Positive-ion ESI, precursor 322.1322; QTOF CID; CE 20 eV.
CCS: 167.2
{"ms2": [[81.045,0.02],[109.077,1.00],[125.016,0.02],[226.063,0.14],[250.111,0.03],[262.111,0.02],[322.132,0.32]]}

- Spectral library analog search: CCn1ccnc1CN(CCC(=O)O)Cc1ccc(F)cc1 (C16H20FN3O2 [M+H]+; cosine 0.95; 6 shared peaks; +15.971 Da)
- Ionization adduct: [M+H]+
- Mass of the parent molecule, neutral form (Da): 321.1244
- State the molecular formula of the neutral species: C16H20ClN3O2
- MS2 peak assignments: 250.111 C13H17ClN3+; 226.063 C11H13ClNO2+; 109.077 C6H9N2+
- Which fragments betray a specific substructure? 125.016 = chlorobenzyl
- Give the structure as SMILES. CCn1ccnc1CN(CCC(=O)O)Cc1ccccc1Cl
